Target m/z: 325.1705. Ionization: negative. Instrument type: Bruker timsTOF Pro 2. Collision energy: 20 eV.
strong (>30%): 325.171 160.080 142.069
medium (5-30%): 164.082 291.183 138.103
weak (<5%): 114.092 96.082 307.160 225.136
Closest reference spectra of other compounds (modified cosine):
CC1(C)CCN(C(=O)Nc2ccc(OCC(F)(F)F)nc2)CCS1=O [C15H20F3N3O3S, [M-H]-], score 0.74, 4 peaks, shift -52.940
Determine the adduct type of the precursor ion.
[M-H]-
Candidate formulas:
C15H26N4O2S (+0.4 ppm), C10H21F3N8O (-3.9 ppm), C17H24F2N2O2 (-8.6 ppm); 29 CHNOPSFCl formulas within 10 ppm
From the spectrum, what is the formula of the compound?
C15H26N4O2S
Key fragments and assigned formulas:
164.082 C8H10N3O-; 160.080 C7H14NOS-; 142.069 C7H12NS-
Detected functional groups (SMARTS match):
alcohol, urea, thioether, pyrazole
Best-matching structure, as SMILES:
CC(C)c1nn(C)cc1NC(=O)N(CCO)C1CCSCC1
